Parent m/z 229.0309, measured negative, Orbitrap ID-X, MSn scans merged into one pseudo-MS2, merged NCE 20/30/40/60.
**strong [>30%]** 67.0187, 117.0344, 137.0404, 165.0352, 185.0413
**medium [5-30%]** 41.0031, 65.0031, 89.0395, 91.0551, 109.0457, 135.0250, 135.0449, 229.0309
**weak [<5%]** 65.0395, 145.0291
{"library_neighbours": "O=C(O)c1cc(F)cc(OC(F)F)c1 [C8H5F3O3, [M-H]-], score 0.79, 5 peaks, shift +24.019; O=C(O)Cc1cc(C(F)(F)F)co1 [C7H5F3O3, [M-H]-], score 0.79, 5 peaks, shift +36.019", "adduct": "[M-H]-", "candidate_formulas": "C5H9ClF2N4O2 (-0.1 ppm), C13H7FO3 (+1.1 ppm), C6H13ClFN2O2P (-2.4 ppm), C10H8F2O4 (-3.9 ppm); 15 CHNOPSFCl formulas within 5 ppm", "formula": "C10H8F2O4", "fragments": "185.0413 C9H7F2O2-, 165.0352 C9H6FO2-, 137.0404 C8H6FO-, 135.0449 C8H7O2-, 117.0344 C8H5O-, 91.0551 C7H7-, 89.0395 C7H5-, 41.0031 C2HO-", "smiles": "O=C(O)C1Cc2ccc(OC(F)F)cc2O1"}
